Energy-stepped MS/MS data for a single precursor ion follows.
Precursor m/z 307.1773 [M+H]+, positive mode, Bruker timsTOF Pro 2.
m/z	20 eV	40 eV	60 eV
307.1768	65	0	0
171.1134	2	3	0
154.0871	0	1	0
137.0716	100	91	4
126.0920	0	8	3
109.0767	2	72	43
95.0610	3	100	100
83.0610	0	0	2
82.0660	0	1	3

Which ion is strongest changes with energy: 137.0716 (C7H9N2O+) at the low end, 95.0610 (C5H7N2+) at the high end.
Question: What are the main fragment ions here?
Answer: 137.0716 C7H9N2O+, 109.0767 C6H9N2+, 95.0610 C5H7N2+
Question: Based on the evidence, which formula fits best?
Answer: C15H22N4O3
Question: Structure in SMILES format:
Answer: Cn1ccc(CCC(=O)N2CC3COCCC3(C(N)=O)C2)n1
